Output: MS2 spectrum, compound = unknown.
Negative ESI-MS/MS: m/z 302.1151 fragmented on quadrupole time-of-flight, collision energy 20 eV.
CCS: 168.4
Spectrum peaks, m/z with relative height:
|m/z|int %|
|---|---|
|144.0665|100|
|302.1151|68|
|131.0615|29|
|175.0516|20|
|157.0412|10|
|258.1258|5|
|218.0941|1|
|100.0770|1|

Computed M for [M-H]-: 302.1151 + 1.0073 = 303.1224
Formula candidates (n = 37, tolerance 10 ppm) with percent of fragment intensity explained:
C7H19ClFN7O3 +0.6 ppm, 100%
C15H17N3O4 +1.6 ppm, 100%
C11H24F2NO2PS -3.2 ppm, 100%
C13H22NO5P -3.9 ppm, 100%
C11H21F3NO3P +4.2 ppm, 100%
Coverage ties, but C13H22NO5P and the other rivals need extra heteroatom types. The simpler C15H17N3O4 is right (+1.6 ppm; RDBE 9).
How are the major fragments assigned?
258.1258 C14H16N3O2-, loss of carbon dioxide (CO2)
157.0412 C9H5N2O-, loss of C6H11NO3
144.0665 C6H10NO3-, loss of C9H6N2O
131.0615 C8H7N2-, loss of C7H9NO4
Candidate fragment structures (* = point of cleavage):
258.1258 *CC1CN(C(=O)Cc2cn3ccccc3n2)CCO1
157.0412 *C(=O)Cc1cn2ccccc2n1
144.0665 *N1CCOC(CC(=O)O)C1
131.0615 *Cc1cn2ccccc2n1
The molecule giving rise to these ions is O=C(O)CC1CN(C(=O)Cc2cn3ccccc3n2)CCO1 (C15H17N3O4).
